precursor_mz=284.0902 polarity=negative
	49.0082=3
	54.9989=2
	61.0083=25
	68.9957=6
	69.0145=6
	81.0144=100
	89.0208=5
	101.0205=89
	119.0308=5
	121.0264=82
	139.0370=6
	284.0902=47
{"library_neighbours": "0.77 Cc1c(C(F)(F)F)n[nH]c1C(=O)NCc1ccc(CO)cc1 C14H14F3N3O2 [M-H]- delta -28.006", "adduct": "[M-H]-", "neutral_mass": "285.0977", "candidate_formulas": "C12H11N7O2 (+0.2 ppm), C14H14F3NO2 (-0.7 ppm), C9H20FN3O2S2 (-2.2 ppm), C9H15ClF3N5 (+2.3 ppm), C7H14F3N7S (-3.1 ppm); 20 CHNOPSFCl formulas within 5 ppm", "formula": "C14H14F3NO2", "fragments": "121.0264 C5H4F3-; 101.0205 C5H3F2-; 68.9957 CF3-", "smiles": "C1C2(C(=O)O)CN(Cc3ccccc3)CC12C(F)(F)F", "name": "3-Benzyl-5-(trifluoromethyl)-3-azabicyclo[3.1.0]hexane-1-carboxylic acid", "instrument": "Orbitrap ID-X, MSn scans merged into one pseudo-MS2", "collision_energy": "merged NCE 20/30/40/60"}
